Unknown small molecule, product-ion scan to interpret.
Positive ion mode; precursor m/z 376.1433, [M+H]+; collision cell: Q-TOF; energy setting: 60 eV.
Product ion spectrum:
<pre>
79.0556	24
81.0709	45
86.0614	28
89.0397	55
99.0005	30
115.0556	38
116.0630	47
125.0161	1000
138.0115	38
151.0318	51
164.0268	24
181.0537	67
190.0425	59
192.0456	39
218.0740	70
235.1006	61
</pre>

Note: [M+H]+ assumed; M = 376.1433 - 1.0073 = 375.1360 Da.
Taking C19H22ClN3O3 from the 98 candidates at 10 ppm (+2.8 ppm error, RDBE 10).
So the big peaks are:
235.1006 C13H16ClN2+, loss of C6H7NO3
151.0318 C9H8Cl+, loss of C10H15N3O3
125.0161 C7H6Cl+, loss of C12H17N3O3; chlorobenzyl
116.0630 C9H8+, loss of C10H15ClN3O3
115.0556 C9H7+, loss of C10H16ClN3O3
89.0397 C7H5+, loss of C12H18ClN3O3
81.0709 C6H9+, loss of C13H14ClN3O3
Parts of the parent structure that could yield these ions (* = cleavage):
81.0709 *C1(*)CCCCC1
In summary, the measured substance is NC(=O)C1CCC(c2nc(C3(c4cccc(Cl)c4)CCCCC3)no2)O1, of composition C19H22ClN3O3.
